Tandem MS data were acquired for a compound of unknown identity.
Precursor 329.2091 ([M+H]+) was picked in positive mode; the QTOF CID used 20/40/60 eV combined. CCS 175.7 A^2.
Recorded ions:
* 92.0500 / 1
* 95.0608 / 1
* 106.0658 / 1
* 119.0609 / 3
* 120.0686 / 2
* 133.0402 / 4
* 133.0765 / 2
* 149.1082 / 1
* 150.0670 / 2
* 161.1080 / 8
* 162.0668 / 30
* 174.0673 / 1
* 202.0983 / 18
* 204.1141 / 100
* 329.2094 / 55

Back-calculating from [M+H]+, 329.2091 - 1.0073 yields a neutral mass of 328.2018 Da.
Formula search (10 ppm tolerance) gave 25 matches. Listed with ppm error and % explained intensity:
C9H26ClFN10 +1.1 ppm, 95%
C14H25FN6O2 -1.5 ppm, 12%
C17H24N6O +2.0 ppm, 100%
C10H29N6O4P +9.2 ppm, 57%
In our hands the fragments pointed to C17H24N6O: +2.0 ppm, RDBE 9.
Annotated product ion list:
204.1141 C11H14N3O+, loss of C6H11N3
202.0983 C11H12N3O+, loss of C6H13N3
162.0668 C8H8N3O+, loss of C9H17N3
161.1080 C10H13N2+, loss of C7H12N4O
133.0402 C7H5N2O+, loss of C10H20N4
Which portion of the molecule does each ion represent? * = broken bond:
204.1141 *C(=O)NCc1ccc(N2CCCC2)nc1
202.0983 *C(=O)NCc1ccc(N2CCCC2)nc1
162.0668 *c1ccc(CNC(=O)N(*)C)cn1
161.1080 *Cc1ccc(N2CCCC2)nc1
Top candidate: 3-methyl-3-[(1-methyl-1H-pyrazol-4-yl)methyl]-1-{[6-(pyrrolidin-1-yl)pyridin-3-yl]methyl}urea, C17H24N6O, SMILES CN(Cc1cnn(C)c1)C(=O)NCc1ccc(N2CCCC2)nc1
